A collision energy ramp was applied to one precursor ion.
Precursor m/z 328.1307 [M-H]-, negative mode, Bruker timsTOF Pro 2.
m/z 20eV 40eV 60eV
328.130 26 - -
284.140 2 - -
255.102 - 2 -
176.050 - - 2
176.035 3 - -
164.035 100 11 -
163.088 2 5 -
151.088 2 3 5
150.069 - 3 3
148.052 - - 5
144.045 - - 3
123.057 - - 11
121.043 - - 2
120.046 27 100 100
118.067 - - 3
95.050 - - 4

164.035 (C8H6NO3-) rules the low-energy spectrum, and 120.046 (C7H6NO-) rules the high-energy one.
FRAGMENTS: 164.035 C8H6NO3-, 123.057 C6H7N2O-, 120.046 C7H6NO-
FORMULA: C17H19N3O4
NAME: 3-{[(5,6-diethyl-3-oxo-2,3-dihydropyridazin-4-yl)methyl]carbamoyl}benzoic acid
SMILES: CCc1n[nH]c(=O)c(CNC(=O)c2cccc(C(=O)O)c2)c1CC
